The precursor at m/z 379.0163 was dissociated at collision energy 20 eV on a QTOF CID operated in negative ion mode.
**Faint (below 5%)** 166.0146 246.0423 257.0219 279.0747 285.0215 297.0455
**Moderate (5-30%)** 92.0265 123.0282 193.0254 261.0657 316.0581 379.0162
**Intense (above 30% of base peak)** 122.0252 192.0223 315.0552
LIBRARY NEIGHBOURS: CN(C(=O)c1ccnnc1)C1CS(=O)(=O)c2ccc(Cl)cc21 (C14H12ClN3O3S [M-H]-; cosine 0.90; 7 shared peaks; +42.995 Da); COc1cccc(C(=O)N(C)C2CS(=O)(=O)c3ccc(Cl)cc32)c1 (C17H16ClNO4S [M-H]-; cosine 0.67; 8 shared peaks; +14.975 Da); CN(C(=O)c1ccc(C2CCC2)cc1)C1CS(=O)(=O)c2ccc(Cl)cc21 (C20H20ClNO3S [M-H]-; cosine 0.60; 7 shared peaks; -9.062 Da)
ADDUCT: [M-H]-
NEUTRAL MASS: 380.0234
FORMULA: C16H13ClN2O5S
FRAGMENTS: 315.0552 C16H12ClN2O3-, 192.0223 C10H7ClNO-, 122.0252 C6H4NO2-
GROUPS: amide, sulfone, nitro, benzene ring, aryl chloride
SMILES: CN(C(=O)c1cccc([N+](=O)[O-])c1)C1CS(=O)(=O)c2ccc(Cl)cc21
